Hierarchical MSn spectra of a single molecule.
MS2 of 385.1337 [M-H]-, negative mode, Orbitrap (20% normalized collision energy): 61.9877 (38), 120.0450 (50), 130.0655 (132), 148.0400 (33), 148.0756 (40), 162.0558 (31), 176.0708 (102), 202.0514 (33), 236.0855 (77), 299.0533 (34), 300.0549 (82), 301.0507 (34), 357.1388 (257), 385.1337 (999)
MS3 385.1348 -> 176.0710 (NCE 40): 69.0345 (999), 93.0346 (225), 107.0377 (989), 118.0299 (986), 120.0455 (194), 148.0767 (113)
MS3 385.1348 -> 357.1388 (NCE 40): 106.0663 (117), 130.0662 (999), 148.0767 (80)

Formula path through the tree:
C19H21N4O3S- -(C9H11N3OS)-> C10H10NO2-
C19H21N4O3S- -(CO)-> C18H21N4O2S-
- Assigned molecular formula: C19H22N4O3S
- Structural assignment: CC1Oc2ccccc2N(CC(=O)NC2CCN(c3nccs3)CC2)C1=O
